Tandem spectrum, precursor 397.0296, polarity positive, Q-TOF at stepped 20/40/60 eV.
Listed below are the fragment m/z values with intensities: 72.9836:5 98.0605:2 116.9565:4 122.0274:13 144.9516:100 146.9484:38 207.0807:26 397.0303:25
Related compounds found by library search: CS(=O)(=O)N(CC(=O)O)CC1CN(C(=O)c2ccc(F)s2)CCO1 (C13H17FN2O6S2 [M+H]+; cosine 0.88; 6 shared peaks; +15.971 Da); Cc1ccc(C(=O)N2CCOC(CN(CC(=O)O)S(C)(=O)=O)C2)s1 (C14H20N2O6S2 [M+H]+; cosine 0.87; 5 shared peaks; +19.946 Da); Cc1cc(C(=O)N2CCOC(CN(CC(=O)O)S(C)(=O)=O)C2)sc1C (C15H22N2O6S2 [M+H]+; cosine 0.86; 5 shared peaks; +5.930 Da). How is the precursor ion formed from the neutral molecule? [M+H]+. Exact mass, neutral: 396.0217. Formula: C13H17ClN2O6S2. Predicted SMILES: CS(=O)(=O)N(CC(=O)O)CC1CN(C(=O)c2ccc(Cl)s2)CCO1.
